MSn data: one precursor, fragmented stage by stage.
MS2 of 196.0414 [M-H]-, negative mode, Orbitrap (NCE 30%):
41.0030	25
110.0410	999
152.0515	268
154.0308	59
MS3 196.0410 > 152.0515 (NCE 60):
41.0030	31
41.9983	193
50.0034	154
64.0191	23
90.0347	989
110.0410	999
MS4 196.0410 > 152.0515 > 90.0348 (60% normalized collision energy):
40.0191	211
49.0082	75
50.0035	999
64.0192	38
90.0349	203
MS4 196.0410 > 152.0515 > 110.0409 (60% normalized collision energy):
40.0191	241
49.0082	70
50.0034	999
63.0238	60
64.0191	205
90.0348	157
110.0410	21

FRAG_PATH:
C9H7FNO3- -(CO2)-> C8H7FNO- -(C2H3FO)-> C6H4N-
C9H7FNO3- -(CO2)-> C8H7FNO- -(C2H2O)-> C6H5FN-
FORMULA: C9H8FNO3
SMILES: OC(=O)c1ccc(F)cc1NC(C)=O
NAME: 2-Acetamido-4-fluorobenzoic acid
